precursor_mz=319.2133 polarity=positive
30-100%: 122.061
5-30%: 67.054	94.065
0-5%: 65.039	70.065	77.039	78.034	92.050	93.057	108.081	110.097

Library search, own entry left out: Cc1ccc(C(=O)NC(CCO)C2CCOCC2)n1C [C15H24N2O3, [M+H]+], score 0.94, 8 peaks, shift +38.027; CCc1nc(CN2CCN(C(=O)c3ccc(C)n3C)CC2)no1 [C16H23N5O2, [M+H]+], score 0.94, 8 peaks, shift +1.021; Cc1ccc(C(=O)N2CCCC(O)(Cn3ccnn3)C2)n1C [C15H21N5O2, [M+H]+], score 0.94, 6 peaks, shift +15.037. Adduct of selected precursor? [M+H]+. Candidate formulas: C17H26N4O2 (+1.4 ppm), C16H31ClN2O2 (-4.3 ppm), C17H31FO2S (+9.9 ppm); 15 CHNOPSFCl formulas within 10 ppm. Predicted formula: C17H26N4O2. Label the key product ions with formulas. 122.061 C7H8NO+; 94.065 C6H8N+; 67.054 C5H7+. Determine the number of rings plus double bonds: 7. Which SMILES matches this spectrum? Cc1ccc(C(=O)N2CCC(N3CCCC3C(N)=O)CC2)n1C. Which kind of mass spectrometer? Bruker timsTOF Pro 2. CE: 60 eV. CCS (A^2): 181.1.
